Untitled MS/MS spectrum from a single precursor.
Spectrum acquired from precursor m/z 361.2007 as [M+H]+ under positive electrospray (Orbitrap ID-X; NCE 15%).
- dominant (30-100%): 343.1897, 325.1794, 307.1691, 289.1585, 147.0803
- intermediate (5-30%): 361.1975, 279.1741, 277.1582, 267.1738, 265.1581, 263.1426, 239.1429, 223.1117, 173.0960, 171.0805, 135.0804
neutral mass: 360.1937
precursor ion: C21H29O5+
fragments: 343.1897 C21H27O4+, 325.1794 C21H25O3+, 307.1691 C21H23O2+, 289.1585 C21H21O+, 147.0803 C10H11O+
neutral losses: H2O (water) to 343.1897; H4O2 (two waters) to 325.1794
formula: C21H28O5
rdbe: 8
class: Hydroxysteroids
groups: ketone; alcohol; steroid-type tetracycle
smiles: CC12C=CC(=O)C=C1CCC1C2C(O)CC2(C)C1CCC2(O)C(=O)CO
name: prednisolone
